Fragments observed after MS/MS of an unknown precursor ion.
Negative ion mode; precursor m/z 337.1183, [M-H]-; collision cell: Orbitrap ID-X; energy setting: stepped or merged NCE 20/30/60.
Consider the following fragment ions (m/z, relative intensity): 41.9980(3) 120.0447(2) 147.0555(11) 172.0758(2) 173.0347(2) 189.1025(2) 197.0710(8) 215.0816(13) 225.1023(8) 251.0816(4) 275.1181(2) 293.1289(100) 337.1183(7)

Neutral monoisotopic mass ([M-H]-): 337.1183 + 1.0073 = 338.1256 Da
5 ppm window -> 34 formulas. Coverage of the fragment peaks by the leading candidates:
C15H22F3O3P -0.9 ppm, 95%
C9H16F2N8O4 -2.0 ppm, 99%
C19H18N2O4 -3.2 ppm, 100%
C10H20FN6O4P -3.5 ppm, 99%
C12H23F4O4P -4.2 ppm, 95%
Parsimony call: C19H18N2O4 (-3.2 ppm, RDBE 12) beats C9H16F2N8O4, which covers the fragments equally but needs more heteroatom kinds.
Consistent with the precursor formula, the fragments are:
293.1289 C18H17N2O2-, loss of carbon dioxide (CO2)
251.0816 C15H11N2O2-, loss of C4H6O2
225.1023 C14H13N2O-, loss of C5H4O3
215.0816 C12H11N2O2-, loss of C7H6O2
197.0710 C12H9N2O-, loss of C7H8O3
147.0555 C8H7N2O-, loss of C11H10O3
41.9980 CNO-, loss of C18H17NO3; cyanate
Which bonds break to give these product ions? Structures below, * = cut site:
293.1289 *c1ccccc1C(=O)Nc1ccc(C)c(NC(=O)C2CC2)c1
225.1023 *Nc1cc(NC(=O)c2ccccc2*)ccc1C
215.0816 *C(=O)Nc1ccc(C)c(NC(=O)C2CC2)c1
Final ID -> Cc1ccc(NC(=O)c2ccccc2C(=O)O)cc1NC(=O)C1CC1 | C19H18N2O4
